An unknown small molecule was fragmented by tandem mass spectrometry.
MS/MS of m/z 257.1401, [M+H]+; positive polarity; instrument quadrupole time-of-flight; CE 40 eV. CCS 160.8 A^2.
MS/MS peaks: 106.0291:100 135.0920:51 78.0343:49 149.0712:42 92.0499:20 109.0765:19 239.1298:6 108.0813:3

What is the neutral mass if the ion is [M+H]+? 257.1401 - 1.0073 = 256.1328 Da.
Mass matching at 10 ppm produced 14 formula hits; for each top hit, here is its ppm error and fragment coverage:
C6H18ClFN8 +0.5 ppm, 67%
C14H16N4O +1.6 ppm, 100%
C11H17FN4O2 -2.9 ppm, 100%
C12H21N2O2P -4.8 ppm, 98%
C7H13FN10 +7.6 ppm, 49%
Parsimony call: C14H16N4O (+1.6 ppm, RDBE 9) beats C11H17FN4O2, which covers the fragments equally but needs more heteroatom kinds.
Given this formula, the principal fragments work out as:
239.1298 C14H15N4+, loss of water (H2O)
149.0712 C8H9N2O+, loss of C6H8N2
135.0920 C8H11N2+, loss of C6H6N2O
109.0765 C6H9N2+, loss of C8H8N2O
106.0291 C6H4NO+, loss of C8H13N3
92.0499 C6H6N+, loss of C8H11N3O
78.0343 C5H4N+, loss of C9H13N3O
For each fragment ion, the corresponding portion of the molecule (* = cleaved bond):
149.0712 *CCNC(=O)c1cccnc1
135.0920 *CCNc1cc(C)ccn1
109.0765 *Nc1cc(C)ccn1
106.0291 *C(=O)c1cccnc1
ID: Cc1ccnc(NCCNC(=O)c2cccnc2)c1  FORMULA: C14H16N4O
